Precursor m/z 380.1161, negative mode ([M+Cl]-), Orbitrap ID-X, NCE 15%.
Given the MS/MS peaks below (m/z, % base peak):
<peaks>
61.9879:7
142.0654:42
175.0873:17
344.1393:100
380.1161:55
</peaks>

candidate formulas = C15H30Cl2FNS (+2.0 ppm), C21H19N3O2 (-3.0 ppm), C12H21FN7O2P (-3.3 ppm), C15H24ClF4NO (-4.5 ppm); 30 CHNOPSFCl formulas within 5 ppm
formula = C21H19N3O2
fragments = 344.1393 C21H18N3O2-; 175.0873 C10H11N2O-; 142.0654 C10H8N-
smiles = CC(=O)N1CCc2cc(NC(=O)Nc3cccc4ccccc34)ccc21
